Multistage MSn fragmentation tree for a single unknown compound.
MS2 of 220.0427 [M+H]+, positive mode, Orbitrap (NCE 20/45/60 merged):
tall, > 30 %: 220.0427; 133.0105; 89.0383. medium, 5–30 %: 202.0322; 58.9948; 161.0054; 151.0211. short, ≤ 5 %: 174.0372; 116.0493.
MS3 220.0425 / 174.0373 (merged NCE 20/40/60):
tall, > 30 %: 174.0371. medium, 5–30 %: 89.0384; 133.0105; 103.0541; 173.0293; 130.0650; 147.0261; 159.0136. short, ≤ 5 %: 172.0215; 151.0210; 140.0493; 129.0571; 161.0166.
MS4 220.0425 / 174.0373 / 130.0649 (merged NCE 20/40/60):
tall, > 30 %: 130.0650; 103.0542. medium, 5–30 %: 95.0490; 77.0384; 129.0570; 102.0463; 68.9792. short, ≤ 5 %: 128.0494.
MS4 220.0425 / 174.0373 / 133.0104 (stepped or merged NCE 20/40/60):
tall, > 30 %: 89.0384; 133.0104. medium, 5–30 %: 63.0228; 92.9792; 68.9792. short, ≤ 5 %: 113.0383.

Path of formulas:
C11H10NO2S+, minus CH2O2 gives C10H8NS+, minus CS gives C9H8N+
C11H10NO2S+, minus CH2O2 gives C10H8NS+, minus C2H3N gives C8H5S+
Formula: C11H9NO2S. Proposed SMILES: Cc1nc(C(=O)O)c(-c2ccccc2)s1.
